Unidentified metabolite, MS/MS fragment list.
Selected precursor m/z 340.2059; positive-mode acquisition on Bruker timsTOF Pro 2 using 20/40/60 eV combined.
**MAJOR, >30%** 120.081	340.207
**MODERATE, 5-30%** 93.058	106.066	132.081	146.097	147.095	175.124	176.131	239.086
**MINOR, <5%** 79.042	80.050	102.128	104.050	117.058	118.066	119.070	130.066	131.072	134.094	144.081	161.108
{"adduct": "[M+H]+", "formula": "C17H29N3O2S", "rdbe": "5", "smiles": "CCCN(CCC)S(=O)(=O)N1CCCC(c2ccncc2)CC1"}
